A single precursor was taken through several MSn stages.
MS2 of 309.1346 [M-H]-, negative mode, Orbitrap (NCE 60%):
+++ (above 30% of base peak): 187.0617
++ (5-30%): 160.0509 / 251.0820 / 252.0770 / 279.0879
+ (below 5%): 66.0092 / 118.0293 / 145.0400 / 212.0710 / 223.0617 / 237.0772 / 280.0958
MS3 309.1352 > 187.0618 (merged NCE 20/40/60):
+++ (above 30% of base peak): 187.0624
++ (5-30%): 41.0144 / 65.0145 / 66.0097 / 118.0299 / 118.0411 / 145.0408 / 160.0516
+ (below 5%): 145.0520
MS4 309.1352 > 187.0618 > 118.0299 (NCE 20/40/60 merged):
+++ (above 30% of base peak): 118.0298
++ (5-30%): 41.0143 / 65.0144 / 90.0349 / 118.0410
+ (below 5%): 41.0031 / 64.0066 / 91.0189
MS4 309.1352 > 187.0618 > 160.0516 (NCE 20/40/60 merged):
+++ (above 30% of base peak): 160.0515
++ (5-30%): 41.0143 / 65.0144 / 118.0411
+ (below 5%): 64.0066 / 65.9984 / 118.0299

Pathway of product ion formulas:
C17H17N4O2- -(C8H10O)-> C9H7N4O- -(CHN)-> C8H6N3O-
State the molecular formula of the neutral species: C17H18N4O2. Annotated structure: CCOc1ccc(C2C3=C(CCCC3=O)Nc3ncnn32)cc1.
